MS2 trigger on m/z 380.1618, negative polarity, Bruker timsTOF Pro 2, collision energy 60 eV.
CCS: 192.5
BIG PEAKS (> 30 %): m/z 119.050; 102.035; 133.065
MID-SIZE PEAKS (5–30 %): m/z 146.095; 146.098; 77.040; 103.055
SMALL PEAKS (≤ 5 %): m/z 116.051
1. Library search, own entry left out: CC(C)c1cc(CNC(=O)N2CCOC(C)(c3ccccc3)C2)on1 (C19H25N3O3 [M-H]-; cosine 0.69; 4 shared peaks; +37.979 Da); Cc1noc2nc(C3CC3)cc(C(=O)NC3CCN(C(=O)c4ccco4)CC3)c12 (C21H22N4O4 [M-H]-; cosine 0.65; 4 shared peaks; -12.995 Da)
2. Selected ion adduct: [M+HCOO]-
3. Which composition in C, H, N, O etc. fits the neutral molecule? C20H21N3O2
4. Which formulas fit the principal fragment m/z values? 146.098 C10H12N-, 133.065 C9H9O-, 119.050 C8H7O-, 102.035 C7H4N-, 77.040 C6H5-
5. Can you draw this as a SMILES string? CC1(c2ccccc2)CN(C(=O)NCc2cccc(C#N)c2)CCO1
